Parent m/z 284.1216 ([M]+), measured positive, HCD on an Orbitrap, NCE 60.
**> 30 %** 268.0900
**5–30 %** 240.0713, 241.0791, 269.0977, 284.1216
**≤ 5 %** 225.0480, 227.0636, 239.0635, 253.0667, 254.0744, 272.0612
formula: C16H18N3S+
fragments: 269.0977 C15H15N3S+, 268.0900 C15H14N3S+, 254.0744 C14H12N3S+, 241.0791 C14H13N2S+, 240.0713 C14H12N2S+
class: Organoheterocyclic compounds > Benzothiazines
smiles: c1(=[N+](C)C)ccc2nc3ccc(N(C)C)cc3sc-2c1
